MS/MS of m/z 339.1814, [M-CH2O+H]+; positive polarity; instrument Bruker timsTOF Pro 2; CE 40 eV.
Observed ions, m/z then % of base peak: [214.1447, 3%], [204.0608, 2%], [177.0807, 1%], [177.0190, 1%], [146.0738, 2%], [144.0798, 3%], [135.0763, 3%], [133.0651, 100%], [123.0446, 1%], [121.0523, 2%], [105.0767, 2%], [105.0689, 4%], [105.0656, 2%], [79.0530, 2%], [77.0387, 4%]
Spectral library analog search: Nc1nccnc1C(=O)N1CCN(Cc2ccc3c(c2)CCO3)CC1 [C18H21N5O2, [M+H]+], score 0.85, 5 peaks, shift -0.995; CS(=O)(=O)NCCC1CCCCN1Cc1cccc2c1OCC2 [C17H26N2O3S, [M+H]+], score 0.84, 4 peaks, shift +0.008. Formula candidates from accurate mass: C20H24N4O3 (-0.4 ppm), C20H27ClF2N2 (+4.4 ppm), C14H26F2N4O5 (-6.6 ppm), C15H30ClFN4OS (+9.2 ppm), C17H34ClO4P (-9.9 ppm); 59 CHNOPSFCl formulas within 10 ppm. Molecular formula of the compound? C20H24N4O3. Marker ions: 77.0387 = phenyl. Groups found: amide; methoxy; benzene ring; pyrrolidine. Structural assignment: [nH]1nc(C2CC2)nc1C1CC(OC)CN1C(=O)C1OCCc2ccccc21.
